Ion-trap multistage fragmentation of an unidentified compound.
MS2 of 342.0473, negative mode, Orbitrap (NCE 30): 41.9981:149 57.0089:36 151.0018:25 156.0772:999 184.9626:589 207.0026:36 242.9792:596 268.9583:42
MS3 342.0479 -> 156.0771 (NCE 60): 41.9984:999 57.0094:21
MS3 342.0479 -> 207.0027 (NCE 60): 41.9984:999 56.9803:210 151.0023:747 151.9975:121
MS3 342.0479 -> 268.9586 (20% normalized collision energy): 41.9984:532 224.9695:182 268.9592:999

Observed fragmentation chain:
C14H14ClFN3O2S- -(C8H4ClFS)-> C6H10N3O2-
adduct: [M-H]-
formula: C14H15ClFN3O2S
smiles: CCCCNC(=O)NNC(=O)c1sc2cc(F)ccc2c1Cl
